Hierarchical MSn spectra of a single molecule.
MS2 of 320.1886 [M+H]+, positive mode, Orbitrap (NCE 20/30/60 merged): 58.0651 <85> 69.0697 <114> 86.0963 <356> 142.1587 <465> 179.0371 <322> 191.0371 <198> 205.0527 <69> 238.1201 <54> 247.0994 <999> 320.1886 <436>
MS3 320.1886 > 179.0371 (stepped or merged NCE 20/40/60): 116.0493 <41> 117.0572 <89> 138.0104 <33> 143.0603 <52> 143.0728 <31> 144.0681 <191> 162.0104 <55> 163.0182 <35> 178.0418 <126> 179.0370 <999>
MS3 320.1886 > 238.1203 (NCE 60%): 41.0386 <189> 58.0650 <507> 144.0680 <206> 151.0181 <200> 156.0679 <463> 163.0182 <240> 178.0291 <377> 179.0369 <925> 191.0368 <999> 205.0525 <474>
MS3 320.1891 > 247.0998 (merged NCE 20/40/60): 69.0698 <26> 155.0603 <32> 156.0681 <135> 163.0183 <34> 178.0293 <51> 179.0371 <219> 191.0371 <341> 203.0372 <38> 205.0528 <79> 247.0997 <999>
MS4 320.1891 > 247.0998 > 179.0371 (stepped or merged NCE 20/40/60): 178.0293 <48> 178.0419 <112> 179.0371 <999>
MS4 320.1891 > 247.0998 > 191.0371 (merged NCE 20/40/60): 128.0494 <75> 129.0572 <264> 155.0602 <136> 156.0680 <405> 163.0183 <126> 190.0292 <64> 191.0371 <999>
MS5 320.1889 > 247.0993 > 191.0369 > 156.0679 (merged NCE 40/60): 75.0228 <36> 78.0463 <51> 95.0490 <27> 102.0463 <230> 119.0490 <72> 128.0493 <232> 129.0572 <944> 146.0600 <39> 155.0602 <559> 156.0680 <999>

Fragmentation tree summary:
C18H27ClN3+ -(C9H19N)-> C9H8ClN2+
C18H27ClN3+ -(C4H11N)-> C14H16ClN2+ -(C5H8)-> C9H8ClN2+
C18H27ClN3+ -(C4H11N)-> C14H16ClN2+ -(C4H8)-> C10H8ClN2+ -(Cl)-> C10H8N2+
Question: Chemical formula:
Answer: C18H26ClN3
Question: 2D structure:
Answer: CCN(CC)CCCC(C)Nc1ccnc2cc(Cl)ccc12
Question: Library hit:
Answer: Chloroquine
